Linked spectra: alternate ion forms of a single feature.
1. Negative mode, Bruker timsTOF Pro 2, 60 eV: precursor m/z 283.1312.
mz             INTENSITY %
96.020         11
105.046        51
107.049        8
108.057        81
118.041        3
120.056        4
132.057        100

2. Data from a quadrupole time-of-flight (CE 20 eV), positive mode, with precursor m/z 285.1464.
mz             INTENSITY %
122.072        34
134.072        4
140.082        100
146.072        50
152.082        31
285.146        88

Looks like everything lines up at 284.1385 from 283.1312 as [M-H]-; 284.1391 from 285.1464 as [M+H]+ neutral.
FORMULA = C14H16N6O
FRAGMENTS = from the [M+H]+ precursor, 152.082 C7H10N3O+, 146.072 C8H8N3+, 140.082 C6H10N3O+, 134.072 C7H8N3+, 122.072 C6H8N3+
NAME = 3-methyl-6-({[(2S,3S)-2-(1H-1,2,4-triazol-5-yl)oxolan-3-yl]methyl}amino)pyridine-2-carbonitrile
SMILES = Cc1ccc(NCC2CCOC2c2ncn[nH]2)nc1C#N
